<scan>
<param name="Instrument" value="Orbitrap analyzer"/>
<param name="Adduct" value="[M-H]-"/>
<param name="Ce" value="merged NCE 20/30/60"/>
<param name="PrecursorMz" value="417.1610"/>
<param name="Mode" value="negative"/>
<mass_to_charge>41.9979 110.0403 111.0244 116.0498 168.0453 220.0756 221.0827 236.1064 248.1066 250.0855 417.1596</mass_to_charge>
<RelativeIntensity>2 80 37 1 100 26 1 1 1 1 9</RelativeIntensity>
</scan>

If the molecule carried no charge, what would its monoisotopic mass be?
418.1693
Elemental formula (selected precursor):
C25H22FN2O3-
The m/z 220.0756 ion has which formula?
C15H10NO-
From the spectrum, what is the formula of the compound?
C25H23FN2O3
What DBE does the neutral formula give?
15
Substructures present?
amide, methoxy, benzene ring, indole, aryl fluoride
Top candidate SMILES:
COc1ccc(C(CNC(=O)COc2ccc(F)cc2)c2c[nH]c3ccccc23)cc1
